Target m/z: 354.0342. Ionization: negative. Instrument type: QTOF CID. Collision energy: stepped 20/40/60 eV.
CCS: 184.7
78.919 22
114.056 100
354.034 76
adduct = [M-H]-
formula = C15H18BrNO4
smiles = COc1ccc(CCC(=O)N2CCCC2C(=O)O)cc1Br
